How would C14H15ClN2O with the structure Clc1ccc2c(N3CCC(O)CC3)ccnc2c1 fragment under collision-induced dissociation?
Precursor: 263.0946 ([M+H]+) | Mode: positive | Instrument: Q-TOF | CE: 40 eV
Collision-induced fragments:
191.0373 (100) C10H8ClN2+
263.0949 (73) C14H16ClN2O+
164.0266 (18) C9H7ClN+
156.0684 (16) C10H8N2+
235.0641 (9) C12H12ClN2O+
179.0369 (8) C9H8ClN2+
205.0534 (5) C11H10ClN2+
